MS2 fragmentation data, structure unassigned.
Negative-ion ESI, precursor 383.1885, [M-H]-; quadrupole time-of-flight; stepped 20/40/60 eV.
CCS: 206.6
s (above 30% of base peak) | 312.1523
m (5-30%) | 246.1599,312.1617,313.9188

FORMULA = C21H25FN4O2
SMILES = CCNC(=O)N1CCN(C(C(=O)Nc2ccc(F)cc2)c2ccccc2)CC1
